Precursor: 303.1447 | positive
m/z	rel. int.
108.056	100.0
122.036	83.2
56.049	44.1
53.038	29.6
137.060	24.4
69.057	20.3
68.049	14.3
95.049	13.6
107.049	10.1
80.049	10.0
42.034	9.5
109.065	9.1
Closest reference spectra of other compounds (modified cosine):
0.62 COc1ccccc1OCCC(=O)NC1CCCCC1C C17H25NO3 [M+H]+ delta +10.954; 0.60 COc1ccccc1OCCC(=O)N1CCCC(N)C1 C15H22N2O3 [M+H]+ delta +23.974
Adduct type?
[M+H]+
Which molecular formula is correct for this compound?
C15H18N4O3
What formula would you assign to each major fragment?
137.060 C8H9O2+; 122.036 C7H6O2+; 108.056 C5H6N3+; 56.049 C3H6N+; 53.038 C4H5+
Please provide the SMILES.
COc1ccccc1OCC(=O)N1CC(Cn2ccnn2)C1
MS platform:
Orbitrap ID-X
CE:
NCE 60
